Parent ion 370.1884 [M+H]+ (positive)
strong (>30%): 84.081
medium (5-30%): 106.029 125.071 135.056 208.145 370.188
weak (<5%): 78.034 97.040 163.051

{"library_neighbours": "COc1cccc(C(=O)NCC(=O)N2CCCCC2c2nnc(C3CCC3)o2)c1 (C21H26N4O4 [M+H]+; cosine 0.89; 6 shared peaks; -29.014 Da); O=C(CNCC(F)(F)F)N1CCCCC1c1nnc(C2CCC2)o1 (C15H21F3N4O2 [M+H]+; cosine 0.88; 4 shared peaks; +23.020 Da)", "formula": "C19H23N5O3", "smiles": "O=C(NCC(=O)N1CCCCC1c1nnc(C2CCC2)o1)c1cccnc1", "instrument": "Bruker timsTOF Pro 2", "collision_energy": "20/40/60 eV combined", "ccs": "190.0"}
